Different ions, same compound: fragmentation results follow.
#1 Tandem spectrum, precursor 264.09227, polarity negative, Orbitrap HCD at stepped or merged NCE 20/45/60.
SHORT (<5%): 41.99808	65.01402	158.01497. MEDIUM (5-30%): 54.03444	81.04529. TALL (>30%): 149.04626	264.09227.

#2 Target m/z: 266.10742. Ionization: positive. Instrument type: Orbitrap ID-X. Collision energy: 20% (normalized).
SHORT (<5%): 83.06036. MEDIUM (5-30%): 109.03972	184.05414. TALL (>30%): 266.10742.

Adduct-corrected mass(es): 265.0995 from 264.09227 as [M-H]-, 265.1001 from 266.10742 as [M+H]+.
{"formula": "C11H15N5OS", "fragments": "from the [M+H]+ precursor, 184.05414 C7H10N3OS+; 109.03972 C5H5N2O+", "smiles": "CC(C)Cc1nnc(NC(=O)c2ccnn2C)s1"}
